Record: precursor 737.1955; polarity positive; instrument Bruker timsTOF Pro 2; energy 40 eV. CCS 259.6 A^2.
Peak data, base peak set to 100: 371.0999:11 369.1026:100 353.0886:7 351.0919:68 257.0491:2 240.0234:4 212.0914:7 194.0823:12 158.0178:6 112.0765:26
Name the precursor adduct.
[2M+H]+
Monoisotopic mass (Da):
368.0939
Which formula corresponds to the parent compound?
C17H18ClFN2O4
Annotate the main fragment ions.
212.0914 C10H14NO4+, 112.0765 C6H10NO+
What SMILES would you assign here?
O=C(O)CC1CC(NC(=O)C2CC(=O)N(c3ccc(Cl)c(F)c3)C2)C1
